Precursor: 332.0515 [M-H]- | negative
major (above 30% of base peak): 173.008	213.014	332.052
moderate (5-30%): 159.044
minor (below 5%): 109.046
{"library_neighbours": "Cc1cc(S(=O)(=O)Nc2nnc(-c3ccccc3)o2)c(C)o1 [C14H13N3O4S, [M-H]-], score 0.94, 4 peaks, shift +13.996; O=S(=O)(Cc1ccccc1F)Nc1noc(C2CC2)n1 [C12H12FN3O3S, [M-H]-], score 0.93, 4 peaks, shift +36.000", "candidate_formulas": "C15H12FN3O3S (+1.3 ppm), C15H10ClF2N5 (-1.5 ppm), C11H11N9S2 (+2.7 ppm), C23H11NS (-7.3 ppm), C9H12ClF4N5O2 (-8.4 ppm); 87 CHNOPSFCl formulas within 10 ppm", "formula": "C15H12FN3O3S", "precursor_ion": "C15H11FN3O3S-", "fragments": "173.008 C7H6FO2S-", "rdbe": "11", "groups": "sulfonamide; benzene ring; aryl fluoride", "smiles": "Cc1cc(F)cc(S(=O)(=O)Nc2nnc(-c3ccccc3)o2)c1", "instrument": "Bruker timsTOF Pro 2", "collision_energy": "20 eV", "ccs": "176.0"}
